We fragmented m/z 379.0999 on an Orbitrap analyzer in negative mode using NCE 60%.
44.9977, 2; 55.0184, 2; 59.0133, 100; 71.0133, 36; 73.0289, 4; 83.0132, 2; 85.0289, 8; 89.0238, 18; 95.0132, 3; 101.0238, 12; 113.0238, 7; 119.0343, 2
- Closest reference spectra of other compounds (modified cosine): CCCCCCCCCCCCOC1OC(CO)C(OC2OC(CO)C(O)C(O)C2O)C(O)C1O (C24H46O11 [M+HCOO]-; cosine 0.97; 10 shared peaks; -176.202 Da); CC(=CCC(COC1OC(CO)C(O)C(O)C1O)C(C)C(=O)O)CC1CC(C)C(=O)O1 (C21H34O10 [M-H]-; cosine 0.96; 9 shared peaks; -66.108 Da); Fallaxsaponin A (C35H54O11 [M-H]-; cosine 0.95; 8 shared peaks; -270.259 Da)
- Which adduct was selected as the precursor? [M+Cl]-
- Formula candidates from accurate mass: C13H25FO7S (0.0 ppm), C9H22ClFN8OS (-1.4 ppm), C12H24O11 (-4.0 ppm), C18H21N2O3P (+4.4 ppm); 33 CHNOPSFCl formulas within 5 ppm
- Formula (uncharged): C12H24O11
- Fragment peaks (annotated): 89.0238 C3H5O3-, 71.0133 C3H3O2-, 59.0133 C2H3O2-
- Which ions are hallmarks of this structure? 113.0238 = hexuronic-acid or hexose ring fragment, 59.0133 = acetate or sugar cross-ring ion
- RDBE: 1
- Any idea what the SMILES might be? OCC(O)C(O)C(OC1OC(CO)C(O)C(O)C1O)C(O)CO
